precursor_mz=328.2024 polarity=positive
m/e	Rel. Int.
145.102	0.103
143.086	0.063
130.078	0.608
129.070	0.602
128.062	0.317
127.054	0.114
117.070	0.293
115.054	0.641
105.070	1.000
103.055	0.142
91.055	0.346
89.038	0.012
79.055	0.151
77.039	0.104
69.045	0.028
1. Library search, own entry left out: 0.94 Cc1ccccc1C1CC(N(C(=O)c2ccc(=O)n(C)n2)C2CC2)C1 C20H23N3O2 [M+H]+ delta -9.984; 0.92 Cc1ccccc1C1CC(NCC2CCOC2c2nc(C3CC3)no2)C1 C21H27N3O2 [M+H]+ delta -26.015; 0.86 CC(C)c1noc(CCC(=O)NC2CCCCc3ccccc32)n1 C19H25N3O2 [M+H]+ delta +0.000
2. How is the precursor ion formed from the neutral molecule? [M+H]+
3. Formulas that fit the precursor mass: C19H25N3O2 (+1.4 ppm), C13H27F2N3O4 (-5.6 ppm), C15H31ClFNO3 (-7.7 ppm), C14H23F2N7 (-9.7 ppm); 27 CHNOPSFCl formulas within 10 ppm
4. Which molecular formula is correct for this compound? C19H25N3O2
5. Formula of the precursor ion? C19H26N3O2+
6. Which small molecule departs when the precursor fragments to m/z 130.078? C9H16N3O2
7. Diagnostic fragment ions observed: 91.055 = benzyl/tropylium; 77.039 = phenyl
8. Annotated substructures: secondary amine; benzene ring
9. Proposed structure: Cc1noc(C2OCCC2CNC2CC(c3ccccc3C)C2)n1
10. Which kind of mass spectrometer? Bruker timsTOF Pro 2
11. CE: 60 eV
12. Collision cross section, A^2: 177.9
